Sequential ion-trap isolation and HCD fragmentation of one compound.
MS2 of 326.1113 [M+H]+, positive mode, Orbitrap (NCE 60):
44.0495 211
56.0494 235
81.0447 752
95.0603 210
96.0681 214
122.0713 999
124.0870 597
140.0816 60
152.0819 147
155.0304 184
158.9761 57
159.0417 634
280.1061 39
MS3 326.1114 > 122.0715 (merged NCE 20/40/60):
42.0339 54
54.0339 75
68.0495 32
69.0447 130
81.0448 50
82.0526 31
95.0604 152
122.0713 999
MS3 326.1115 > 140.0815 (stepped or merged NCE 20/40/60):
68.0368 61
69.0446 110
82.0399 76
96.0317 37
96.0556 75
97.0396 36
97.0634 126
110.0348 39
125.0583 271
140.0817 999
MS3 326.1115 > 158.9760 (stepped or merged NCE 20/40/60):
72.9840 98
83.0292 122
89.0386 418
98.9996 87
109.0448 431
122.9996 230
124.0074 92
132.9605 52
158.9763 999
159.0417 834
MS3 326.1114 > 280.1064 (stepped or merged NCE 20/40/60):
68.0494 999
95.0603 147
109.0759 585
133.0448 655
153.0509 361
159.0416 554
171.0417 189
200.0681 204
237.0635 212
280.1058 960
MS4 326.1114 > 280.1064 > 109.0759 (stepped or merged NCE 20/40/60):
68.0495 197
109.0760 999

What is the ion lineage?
C15H15F3N3O2+ -(C9H7F3O2)-> C6H8N3+
C15H15F3N3O2+ -(C9H5F3O)-> C6H10N3O+
C15H15F3N3O2+ -(CH2O2)-> C14H13F3N3+ -(C8H4F3N)-> C6H9N2+
{"formula": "C15H14F3N3O2", "smiles": "c1(C(O)C(=O)N2CCn3ccnc3C2)cccc(C(F)(F)F)c1"}
